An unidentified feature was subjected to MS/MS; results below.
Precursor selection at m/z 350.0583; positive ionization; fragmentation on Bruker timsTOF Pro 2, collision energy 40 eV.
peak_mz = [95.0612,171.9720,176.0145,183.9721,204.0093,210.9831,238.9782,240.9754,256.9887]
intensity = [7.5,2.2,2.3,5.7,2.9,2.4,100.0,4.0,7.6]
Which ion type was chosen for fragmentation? [M+H]+
Suggest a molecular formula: C15H13Cl2N5O
Putative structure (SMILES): O=C(NCCc1cn[nH]c1)c1cn(-c2ccc(Cl)c(Cl)c2)cn1
